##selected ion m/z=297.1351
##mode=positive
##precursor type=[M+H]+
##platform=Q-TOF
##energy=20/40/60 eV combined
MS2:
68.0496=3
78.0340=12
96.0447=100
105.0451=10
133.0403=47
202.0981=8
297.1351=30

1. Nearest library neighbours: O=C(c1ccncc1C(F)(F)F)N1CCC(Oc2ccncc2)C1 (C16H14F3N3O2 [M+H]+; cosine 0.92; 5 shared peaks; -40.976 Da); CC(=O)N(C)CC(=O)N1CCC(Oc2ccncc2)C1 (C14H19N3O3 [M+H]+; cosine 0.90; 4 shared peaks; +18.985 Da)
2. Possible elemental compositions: C8H18ClFN8O (+0.7 ppm), C16H16N4O2 (+1.7 ppm), C13H22F2O3S (+6.9 ppm), C11H22FN2O4P (-7.8 ppm), C12H22ClFN2O3 (-8.4 ppm); 29 CHNOPSFCl formulas within 10 ppm
3. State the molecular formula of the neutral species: C16H16N4O2
4. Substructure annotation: amide; nitrile; pyridine; pyrrolidine
5. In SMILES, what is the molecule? Cn1cc(C#N)cc1C(=O)N1CCC(Oc2cccnc2)C1
6. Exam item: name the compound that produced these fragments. 1-methyl-5-[3-(pyridin-3-yloxy)pyrrolidine-1-carbonyl]-1H-pyrrole-3-carbonitrile
